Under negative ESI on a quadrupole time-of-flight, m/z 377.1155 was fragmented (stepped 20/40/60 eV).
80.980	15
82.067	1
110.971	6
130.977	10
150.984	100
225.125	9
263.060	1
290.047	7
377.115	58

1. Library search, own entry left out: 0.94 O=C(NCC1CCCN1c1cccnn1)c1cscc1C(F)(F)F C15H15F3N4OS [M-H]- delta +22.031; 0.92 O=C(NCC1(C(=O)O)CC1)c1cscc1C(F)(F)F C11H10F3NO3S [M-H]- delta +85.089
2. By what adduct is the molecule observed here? [M-H]-
3. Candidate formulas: C16H21F3N2O3S (+0.7 ppm), C15H20F2N2O7 (-2.9 ppm), C11H16F2N8O5 (+4.2 ppm), C15H23FN2O6S (-8.8 ppm); 136 CHNOPSFCl formulas within 10 ppm
4. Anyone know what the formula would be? C16H21F3N2O3S
5. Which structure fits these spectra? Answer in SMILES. CC(C)CC(NC(=O)c1cscc1C(F)(F)F)C(=O)N1CCOCC1
